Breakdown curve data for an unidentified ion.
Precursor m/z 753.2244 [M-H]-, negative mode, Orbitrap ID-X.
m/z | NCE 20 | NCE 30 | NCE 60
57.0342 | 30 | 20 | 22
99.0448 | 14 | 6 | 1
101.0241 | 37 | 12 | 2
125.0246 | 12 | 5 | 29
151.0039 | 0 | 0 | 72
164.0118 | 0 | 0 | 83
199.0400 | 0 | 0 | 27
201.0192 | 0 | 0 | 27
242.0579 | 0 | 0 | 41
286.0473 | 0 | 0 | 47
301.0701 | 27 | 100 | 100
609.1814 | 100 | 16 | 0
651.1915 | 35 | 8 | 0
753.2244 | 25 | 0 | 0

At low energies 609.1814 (C28H33O15-) dominates the spectrum; 301.0701 (C16H13O6-) does so at high energies.
formula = C34H42O19
smiles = COc1cc(C2CC(=O)c3c(O)cc(OC4OC(COC(=O)CC(C)(O)CC(=O)O)C(O)C(O)C4OC4OC(C)C(O)C(O)C4O)cc3O2)ccc1O
